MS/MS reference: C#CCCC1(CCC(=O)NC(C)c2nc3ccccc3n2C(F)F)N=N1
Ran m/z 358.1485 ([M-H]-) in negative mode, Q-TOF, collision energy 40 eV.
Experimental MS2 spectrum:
strong (>30%): 160.0882 [C9H10N3-]
medium (5-30%): 143.0617 [C9H7N2-] 117.0460 [C7H5N2-]
weak (<5%): 144.0695
CCS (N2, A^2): 193.6
